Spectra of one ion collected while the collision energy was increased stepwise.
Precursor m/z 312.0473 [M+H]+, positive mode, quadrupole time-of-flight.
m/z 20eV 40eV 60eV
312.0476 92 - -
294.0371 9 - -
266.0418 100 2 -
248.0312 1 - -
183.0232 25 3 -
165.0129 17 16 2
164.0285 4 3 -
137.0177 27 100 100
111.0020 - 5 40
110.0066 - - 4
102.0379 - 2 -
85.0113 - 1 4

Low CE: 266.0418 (C11H12N3OS2+) most intense. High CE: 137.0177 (C6H5N2S+) most intense.
Assign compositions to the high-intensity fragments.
266.0418 C11H12N3OS2+, 165.0129 C7H5N2OS+, 137.0177 C6H5N2S+
Neutral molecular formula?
C12H13N3O3S2
What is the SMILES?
O=C(Cc1cn2ccsc2n1)NC1(C(=O)O)CCSC1
What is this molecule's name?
3-(2-{imidazo[2,1-b][1,3]thiazol-6-yl}acetamido)thiolane-3-carboxylic acid
